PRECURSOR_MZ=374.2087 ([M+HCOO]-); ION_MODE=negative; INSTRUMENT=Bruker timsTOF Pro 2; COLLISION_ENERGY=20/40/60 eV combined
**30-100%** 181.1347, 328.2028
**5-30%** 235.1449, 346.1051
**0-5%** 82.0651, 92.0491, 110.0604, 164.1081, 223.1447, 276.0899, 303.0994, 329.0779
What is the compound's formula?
C19H27N3O2
SMILES:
O=C(CCCc1ccccn1)NC1(C(=O)NCC2CC2)CCCC1
